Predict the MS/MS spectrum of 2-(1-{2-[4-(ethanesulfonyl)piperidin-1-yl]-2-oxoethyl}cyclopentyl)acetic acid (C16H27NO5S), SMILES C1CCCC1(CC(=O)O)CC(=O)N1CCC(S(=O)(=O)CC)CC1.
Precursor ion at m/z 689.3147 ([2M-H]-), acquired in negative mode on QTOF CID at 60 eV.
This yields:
93.002:34 123.080:3 167.071:8 250.146:11 344.154:100
CCS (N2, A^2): 250.6
